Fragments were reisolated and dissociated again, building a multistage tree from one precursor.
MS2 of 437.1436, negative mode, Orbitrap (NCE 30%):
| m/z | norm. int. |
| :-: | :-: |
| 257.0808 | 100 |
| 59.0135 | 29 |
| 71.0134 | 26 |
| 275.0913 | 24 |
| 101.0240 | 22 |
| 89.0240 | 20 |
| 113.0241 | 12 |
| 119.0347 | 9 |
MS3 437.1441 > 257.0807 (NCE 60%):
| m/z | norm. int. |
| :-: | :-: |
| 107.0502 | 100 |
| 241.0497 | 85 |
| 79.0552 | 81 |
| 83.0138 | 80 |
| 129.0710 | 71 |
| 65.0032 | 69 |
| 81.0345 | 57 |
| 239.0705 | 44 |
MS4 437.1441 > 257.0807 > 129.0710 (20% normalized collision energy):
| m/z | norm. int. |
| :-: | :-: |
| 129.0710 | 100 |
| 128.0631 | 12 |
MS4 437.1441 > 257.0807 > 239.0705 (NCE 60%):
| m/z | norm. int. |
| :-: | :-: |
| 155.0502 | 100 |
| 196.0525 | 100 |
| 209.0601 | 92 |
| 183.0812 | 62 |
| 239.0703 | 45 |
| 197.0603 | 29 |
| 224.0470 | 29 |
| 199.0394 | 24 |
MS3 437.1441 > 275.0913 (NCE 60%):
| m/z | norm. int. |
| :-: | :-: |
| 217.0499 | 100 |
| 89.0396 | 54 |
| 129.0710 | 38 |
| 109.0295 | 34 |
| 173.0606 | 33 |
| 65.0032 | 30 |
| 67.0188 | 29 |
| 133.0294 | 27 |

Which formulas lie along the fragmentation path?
C21H25O10- -(C6H12O6)-> C15H13O4- -(C5H4O4)-> C10H9-
C21H25O10- -(C6H12O6)-> C15H13O4- -(H2O)-> C15H11O3-
C21H25O10- -(C6H10O5)-> C15H15O5-
Question: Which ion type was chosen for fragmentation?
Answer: [M-H]-
Question: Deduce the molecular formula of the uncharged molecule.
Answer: C21H26O10
Question: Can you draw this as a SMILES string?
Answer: Cc1cc(=O)c2c(O)c3c(cc2o1)OC(C(C)(C)OC1OC(CO)C(O)C(O)C1O)C3
Question: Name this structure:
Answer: Monnieriside g
